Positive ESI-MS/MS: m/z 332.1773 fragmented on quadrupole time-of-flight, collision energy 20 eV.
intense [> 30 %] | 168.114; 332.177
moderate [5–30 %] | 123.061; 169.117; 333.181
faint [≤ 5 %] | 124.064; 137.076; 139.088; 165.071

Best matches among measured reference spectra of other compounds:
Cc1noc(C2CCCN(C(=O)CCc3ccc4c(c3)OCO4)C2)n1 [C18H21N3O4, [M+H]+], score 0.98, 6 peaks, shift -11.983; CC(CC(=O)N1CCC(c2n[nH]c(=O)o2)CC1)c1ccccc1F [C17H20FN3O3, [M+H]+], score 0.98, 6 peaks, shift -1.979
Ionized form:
[M+H]+
Neutral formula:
C18H22FN3O2
What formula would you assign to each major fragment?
123.061 C8H8F+
Canonical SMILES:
Cc1noc(C2CCCN(C(=O)CC(C)c3cccc(F)c3)C2)n1
